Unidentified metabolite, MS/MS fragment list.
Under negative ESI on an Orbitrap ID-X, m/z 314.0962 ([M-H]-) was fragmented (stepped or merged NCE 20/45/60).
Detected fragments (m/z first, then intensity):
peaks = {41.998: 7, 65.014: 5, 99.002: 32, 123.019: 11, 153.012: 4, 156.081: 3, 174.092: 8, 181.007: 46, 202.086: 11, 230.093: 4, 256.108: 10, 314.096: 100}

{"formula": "C16H17N3O2S", "groups": "amide; lactam; benzene ring; thiazole", "smiles": "Cc1ccc(N2CC(C(=O)Nc3nccs3)CC2=O)c(C)c1"}
